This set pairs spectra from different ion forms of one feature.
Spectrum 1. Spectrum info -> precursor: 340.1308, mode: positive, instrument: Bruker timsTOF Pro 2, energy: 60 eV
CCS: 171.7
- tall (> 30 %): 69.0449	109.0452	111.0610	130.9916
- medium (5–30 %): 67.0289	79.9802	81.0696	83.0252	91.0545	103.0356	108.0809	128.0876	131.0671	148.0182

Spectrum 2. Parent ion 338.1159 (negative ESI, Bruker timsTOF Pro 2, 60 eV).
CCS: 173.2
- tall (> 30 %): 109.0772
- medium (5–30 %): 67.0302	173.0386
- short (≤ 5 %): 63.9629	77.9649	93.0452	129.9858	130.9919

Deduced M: 339.1235 from 340.1308 as [M+H]+, 339.1232 from 338.1159 as [M-H]-.
1. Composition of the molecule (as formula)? C13H20F3N3O2S
2. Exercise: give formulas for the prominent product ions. from the [M+H]+ precursor, 130.9916 C3H3N2O2S+, 111.0610 C7H8F+, 109.0452 C7H6F+, 79.9802 H2NO2S+, 69.0449 C3H5N2+
3. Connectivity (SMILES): CC(C)n1cc(S(=O)(=O)NC2CCCCC2C(F)(F)F)cn1
